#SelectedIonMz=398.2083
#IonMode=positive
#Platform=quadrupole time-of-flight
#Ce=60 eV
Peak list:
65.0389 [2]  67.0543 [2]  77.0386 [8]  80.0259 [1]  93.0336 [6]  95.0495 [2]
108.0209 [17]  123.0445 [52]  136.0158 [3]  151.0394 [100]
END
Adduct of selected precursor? [M+H]+. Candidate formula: C22H27N3O4. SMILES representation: COc1cc(C(=O)N2CCC(C(=O)Nc3ccccn3)CC2)ccc1OC(C)C.
